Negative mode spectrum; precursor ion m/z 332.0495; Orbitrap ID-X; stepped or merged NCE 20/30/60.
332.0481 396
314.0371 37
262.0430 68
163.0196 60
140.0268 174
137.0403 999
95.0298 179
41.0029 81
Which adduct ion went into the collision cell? [M-H]-
So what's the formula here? C17H13ClFNO3
Putative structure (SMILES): Cc1ccc(Cl)cc1NC(=O)C(=O)C=C(O)c1ccc(F)cc1
Library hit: SEC inhibitor KL-2
